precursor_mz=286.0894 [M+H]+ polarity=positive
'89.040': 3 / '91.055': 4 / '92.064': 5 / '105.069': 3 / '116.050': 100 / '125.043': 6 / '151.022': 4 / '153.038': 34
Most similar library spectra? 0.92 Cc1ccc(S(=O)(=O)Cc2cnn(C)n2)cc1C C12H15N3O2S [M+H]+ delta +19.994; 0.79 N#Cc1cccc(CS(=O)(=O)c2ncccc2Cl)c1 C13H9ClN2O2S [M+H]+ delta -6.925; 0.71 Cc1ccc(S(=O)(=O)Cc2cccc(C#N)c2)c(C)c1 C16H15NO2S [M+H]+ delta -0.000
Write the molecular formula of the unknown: C16H15NO2S
Annotated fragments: 153.038 C8H9OS+, 151.022 C8H7OS+, 125.043 C7H9S+, 116.050 C8H6N+, 91.055 C7H7+
From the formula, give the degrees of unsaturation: 10
Best-matching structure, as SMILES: Cc1ccc(C)c(S(=O)(=O)Cc2ccc(C#N)cc2)c1
Which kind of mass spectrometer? Bruker timsTOF Pro 2
CE: 20 eV
Collision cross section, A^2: 167.6
